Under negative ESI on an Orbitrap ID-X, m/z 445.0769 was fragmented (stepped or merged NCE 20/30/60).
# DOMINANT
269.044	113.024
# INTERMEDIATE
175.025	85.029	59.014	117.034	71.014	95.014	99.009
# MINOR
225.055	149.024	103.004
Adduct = [M-H]-
Formula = C21H18O11
Smiles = O=C(O)C1OC(Oc2cc(O)c3c(=O)cc(-c4ccc(O)cc4)oc3c2)C(O)C(O)C1O
Name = apigenin-7-O-glucuronide
Reported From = Tanacetum parthenium, Scutellaria baicalensis, Scutellaria albida, Salvia fruticosa and 59 more
